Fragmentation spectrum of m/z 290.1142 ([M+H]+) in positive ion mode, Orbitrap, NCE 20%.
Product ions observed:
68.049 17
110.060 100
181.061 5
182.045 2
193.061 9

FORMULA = C14H15N3O4
SMILES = c1(C(=O)O)ccc(C(=O)NCc2c(C)noc2C)nc1C
